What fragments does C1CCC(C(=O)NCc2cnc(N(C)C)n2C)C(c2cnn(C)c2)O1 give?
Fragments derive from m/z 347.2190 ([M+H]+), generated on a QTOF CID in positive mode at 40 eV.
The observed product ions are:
95.0608 38 [C5H7N2+] / 126.1029 82 [C6H12N3+] / 138.1029 999 [C7H12N3+] / 166.0855 30 / 181.1087 275 [C8H13N4O+] / 347.2190 24 [C17H27N6O2+]
